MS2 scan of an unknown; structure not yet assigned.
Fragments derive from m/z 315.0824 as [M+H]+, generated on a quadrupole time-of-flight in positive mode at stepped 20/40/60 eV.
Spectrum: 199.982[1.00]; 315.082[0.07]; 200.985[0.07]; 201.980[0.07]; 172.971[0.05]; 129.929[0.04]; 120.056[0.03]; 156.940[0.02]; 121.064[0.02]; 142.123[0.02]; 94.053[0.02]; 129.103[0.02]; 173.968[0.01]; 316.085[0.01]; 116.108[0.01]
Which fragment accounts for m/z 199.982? C6H7BrN3+. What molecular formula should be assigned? C12H19BrN4O. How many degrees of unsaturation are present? 5. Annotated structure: COCCN(CCNc1ncncc1Br)C1CC1.
